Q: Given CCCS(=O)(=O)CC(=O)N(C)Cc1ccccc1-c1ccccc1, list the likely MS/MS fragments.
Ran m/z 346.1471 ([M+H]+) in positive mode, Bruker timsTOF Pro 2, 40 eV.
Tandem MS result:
HIGH (over 30%):
167.0862
MID (5 to 30%):
152.0627, 165.0706
Ion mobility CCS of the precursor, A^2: 176.7
